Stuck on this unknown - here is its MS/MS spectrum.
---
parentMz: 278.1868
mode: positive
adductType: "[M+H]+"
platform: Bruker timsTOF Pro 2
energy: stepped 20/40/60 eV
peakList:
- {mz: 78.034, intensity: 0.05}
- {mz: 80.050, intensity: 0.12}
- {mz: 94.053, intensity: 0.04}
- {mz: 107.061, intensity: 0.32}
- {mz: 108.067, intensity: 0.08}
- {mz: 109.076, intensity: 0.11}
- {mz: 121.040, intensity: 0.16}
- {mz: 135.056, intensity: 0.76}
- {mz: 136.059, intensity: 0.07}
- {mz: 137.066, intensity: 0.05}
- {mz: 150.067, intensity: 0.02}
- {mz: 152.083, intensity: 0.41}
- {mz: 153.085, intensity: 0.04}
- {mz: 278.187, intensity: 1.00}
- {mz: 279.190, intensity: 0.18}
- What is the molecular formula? C15H23N3O2
- Sum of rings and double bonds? 6
- Substructures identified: amide, aniline nitrogen, pyridine
- 2D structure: CCC(NC(=O)c1ccc(NC)nc1)C1CCOCC1
